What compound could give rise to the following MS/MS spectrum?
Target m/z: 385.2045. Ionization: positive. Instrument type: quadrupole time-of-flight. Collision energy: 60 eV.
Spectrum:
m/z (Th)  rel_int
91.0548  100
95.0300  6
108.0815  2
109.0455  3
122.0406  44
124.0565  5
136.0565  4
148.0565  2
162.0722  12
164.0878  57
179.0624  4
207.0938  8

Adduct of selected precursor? [M+H]+. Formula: C21H25FN4O2. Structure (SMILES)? CC(NC(=O)NC1CCN(c2ccccc2F)C1)C(=O)NCc1ccccc1. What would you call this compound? N-benzyl-2-({[1-(2-fluorophenyl)pyrrolidin-3-yl]carbamoyl}amino)propanamide.
